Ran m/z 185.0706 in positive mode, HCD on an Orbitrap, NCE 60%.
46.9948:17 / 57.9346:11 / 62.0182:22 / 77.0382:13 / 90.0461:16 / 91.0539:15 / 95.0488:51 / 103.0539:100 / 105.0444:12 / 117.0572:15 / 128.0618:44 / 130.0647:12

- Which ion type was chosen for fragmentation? [M+H-H2O]+
- Formula: C11H10N2O2
- What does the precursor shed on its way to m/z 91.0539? C4H2N2O
- Annotated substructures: carboxylic acid, benzene ring, pyrazole
- Structure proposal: Cc1ccccc1-c1cc(C(=O)O)[nH]n1
- Identify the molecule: 3-(2-methylphenyl)-1H-pyrazole-5-carboxylic acid
